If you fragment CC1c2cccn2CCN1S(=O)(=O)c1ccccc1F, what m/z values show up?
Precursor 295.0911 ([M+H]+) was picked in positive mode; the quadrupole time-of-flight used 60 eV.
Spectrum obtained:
strong (>30%): 75.023 80.050 94.065 95.029 106.065 121.076
medium (5-30%): 67.055 74.015 77.039 78.034 83.029 92.050 93.058 111.024 123.036 135.092
Collision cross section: 160.0
